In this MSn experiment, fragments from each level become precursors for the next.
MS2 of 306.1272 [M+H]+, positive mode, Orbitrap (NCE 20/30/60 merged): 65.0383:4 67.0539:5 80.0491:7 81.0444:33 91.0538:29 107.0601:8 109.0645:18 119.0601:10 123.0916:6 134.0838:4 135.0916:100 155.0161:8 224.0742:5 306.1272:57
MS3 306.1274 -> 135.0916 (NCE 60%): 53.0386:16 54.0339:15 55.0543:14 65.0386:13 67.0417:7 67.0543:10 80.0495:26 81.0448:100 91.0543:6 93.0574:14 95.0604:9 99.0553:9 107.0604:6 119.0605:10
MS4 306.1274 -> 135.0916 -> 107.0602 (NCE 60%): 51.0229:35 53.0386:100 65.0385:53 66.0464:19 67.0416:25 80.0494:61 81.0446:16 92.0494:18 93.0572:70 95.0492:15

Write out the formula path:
C15H20N3O2S+ -(C7H9NO2S)-> C8H11N2+ -(C2H4)-> C6H7N2+
What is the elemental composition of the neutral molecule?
C15H19N3O2S
Inferred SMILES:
c1cn[nH]c1C1CCCCN1S(=O)(=O)c1cccc(C)c1
